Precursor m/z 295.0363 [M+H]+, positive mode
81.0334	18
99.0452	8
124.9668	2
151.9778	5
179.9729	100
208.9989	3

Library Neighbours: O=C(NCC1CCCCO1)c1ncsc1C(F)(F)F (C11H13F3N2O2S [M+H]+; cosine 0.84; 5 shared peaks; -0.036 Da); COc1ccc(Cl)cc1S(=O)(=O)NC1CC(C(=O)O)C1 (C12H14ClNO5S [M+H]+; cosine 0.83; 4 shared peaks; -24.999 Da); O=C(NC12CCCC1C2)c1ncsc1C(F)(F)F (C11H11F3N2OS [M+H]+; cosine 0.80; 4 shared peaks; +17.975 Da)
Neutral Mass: 294.0286
Formula: C10H9F3N2O3S
Smiles: O=C(NCC1(C(=O)O)CC1)c1ncsc1C(F)(F)F
Instrument: Bruker timsTOF Pro 2
Collision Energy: 40 eV
Ccs: 153.9
